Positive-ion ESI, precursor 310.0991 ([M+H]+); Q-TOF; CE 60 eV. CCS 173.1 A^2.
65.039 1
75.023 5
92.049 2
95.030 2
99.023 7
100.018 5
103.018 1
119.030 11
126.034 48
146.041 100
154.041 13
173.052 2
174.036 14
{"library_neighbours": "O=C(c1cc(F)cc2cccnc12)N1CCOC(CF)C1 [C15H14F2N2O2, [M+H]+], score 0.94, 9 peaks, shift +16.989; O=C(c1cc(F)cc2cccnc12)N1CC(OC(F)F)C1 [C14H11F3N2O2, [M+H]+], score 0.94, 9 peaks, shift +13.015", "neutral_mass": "309.0914", "formula": "C17H12FN3O2", "fragments": "174.036 C10H5FNO+; 146.041 C9H5FN+; 126.034 C9H4N+", "rdbe": "13", "smiles": "NC(=O)c1cccc(NC(=O)c2cc(F)cc3cccnc23)c1", "name": "N-(3-carbamoylphenyl)-6-fluoroquinoline-8-carboxamide"}
